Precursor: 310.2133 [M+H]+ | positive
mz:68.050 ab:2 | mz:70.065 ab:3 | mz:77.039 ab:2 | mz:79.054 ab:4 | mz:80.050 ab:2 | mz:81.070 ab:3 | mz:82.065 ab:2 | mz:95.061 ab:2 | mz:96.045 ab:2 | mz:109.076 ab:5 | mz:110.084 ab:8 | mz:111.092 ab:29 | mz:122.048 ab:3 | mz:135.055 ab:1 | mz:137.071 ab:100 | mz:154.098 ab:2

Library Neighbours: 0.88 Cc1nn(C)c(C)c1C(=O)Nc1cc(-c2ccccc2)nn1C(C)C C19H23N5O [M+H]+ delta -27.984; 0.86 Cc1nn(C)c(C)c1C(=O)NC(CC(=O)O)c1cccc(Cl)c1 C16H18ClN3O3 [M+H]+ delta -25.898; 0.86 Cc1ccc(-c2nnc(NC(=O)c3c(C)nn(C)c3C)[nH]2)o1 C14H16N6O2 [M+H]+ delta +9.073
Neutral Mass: 309.2052
Formula: C16H27N3O3
Groups: amide, alcohol, pyrazole
Smiles: CCOC1CC(O)(CNC(=O)c2c(C)nn(C)c2C)C1(C)C
Name: N-[(3-ethoxy-1-hydroxy-2,2-dimethylcyclobutyl)methyl]-1,3,5-trimethyl-1H-pyrazole-4-carboxamide
Instrument: Bruker timsTOF Pro 2
Collision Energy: 60 eV
Ccs: 183.9
